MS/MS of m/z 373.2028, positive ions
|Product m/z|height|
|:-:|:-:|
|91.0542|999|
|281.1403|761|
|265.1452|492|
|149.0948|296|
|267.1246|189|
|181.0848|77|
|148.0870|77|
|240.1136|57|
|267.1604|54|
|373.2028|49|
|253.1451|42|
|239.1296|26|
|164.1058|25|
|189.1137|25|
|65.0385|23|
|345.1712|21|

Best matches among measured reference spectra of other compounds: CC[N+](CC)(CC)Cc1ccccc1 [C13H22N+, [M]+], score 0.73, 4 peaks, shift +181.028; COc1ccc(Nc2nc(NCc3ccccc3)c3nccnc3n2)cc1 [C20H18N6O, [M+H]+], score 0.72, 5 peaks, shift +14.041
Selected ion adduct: [M+H]+
Predicted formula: C23H24N4O
Are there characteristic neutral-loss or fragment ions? 91.0542 = benzyl/tropylium
Contained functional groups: aniline nitrogen, benzene ring, pyrimidine
Putative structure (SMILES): c1ccc(CNc2nc(N3CCOc4ccccc43)nc3c2CCCC3)cc1
MS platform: Orbitrap ID-X
Collision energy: NCE 60
